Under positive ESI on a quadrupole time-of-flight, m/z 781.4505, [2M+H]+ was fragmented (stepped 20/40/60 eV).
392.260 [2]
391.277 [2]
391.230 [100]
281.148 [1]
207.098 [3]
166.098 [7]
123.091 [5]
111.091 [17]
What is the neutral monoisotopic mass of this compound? 390.2231. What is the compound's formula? C21H28F2N4O. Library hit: 4-[2-(2,4-difluorophenyl)ethyl]-N-[(1,3,5-trimethyl-1H-pyrazol-4-yl)methyl]piperidine-1-carboxamide. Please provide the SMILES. Cc1nn(C)c(C)c1CNC(=O)N1CCC(CCc2ccc(F)cc2F)CC1.
